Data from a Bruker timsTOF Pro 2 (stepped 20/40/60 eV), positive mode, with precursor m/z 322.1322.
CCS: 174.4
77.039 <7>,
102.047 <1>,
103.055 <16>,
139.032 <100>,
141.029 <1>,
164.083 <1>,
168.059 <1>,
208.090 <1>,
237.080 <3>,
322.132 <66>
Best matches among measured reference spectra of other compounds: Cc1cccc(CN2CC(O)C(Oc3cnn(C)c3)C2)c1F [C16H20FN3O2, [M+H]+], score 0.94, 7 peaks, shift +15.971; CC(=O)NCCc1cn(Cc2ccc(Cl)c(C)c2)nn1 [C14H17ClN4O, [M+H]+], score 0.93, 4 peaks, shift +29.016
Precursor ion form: [M+H]+
Neutral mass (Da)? 321.1244
Neutral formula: C16H20ClN3O2
Give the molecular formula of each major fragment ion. 139.032 C8H8Cl+; 103.055 C8H7+; 77.039 C6H5+
Structurally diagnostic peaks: 77.039 = phenyl
Write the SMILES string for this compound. Cc1cccc(Cl)c1CN1CC(O)C(Oc2cnn(C)c2)C1
